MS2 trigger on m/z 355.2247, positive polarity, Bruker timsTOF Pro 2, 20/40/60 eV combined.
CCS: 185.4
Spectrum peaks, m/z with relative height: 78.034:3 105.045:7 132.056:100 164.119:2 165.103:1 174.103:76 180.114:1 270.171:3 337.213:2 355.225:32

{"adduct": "[M+H]+", "formula": "C19H26N6O", "groups": "secondary amine, pyridine, imidazole, pyrazole", "smiles": "CCn1ccnc1C1OCCC1NCc1cnc2c(cnn2C(C)C)c1"}
